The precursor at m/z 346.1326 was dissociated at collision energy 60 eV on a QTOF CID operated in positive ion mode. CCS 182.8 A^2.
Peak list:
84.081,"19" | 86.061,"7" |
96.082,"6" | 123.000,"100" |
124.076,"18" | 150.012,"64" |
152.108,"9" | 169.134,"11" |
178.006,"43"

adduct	[M+H]+
neutral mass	345.1244
formula	C18H20ClN3O2
rdbe	10
groups	amide; lactam; benzene ring; indole; piperidine; aryl chloride
smiles	C1CC(N2CCCC2=O)CCN1C(=O)c1cc2ccc(Cl)cc2[nH]1
